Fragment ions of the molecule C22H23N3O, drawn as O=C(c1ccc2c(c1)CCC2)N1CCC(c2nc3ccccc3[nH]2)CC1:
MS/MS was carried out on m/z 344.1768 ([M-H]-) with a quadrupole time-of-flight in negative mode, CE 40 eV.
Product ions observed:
Peak m/z	156.0689	160.0767	169.0777	171.0928	181.0765	183.0933	186.0931	200.1171	344.1783
Relative intensity	8	41	2	49	3	78	4	2	100
CCS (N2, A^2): 197.9
